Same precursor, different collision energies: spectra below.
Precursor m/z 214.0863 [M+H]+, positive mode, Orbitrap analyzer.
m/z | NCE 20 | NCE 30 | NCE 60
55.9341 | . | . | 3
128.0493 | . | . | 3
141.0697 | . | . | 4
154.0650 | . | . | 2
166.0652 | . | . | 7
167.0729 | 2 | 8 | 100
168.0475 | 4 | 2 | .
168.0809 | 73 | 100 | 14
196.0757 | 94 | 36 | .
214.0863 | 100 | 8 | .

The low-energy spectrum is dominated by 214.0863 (C13H12NO2+), the high-energy spectrum by 167.0729 (C12H9N+).
1. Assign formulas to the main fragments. 196.0757 C13H10NO+, 168.0809 C12H10N+, 167.0729 C12H9N+
2. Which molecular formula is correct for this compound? C13H11NO2
3. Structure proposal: O=C(O)C1(c2nccc3ccccc23)CC1
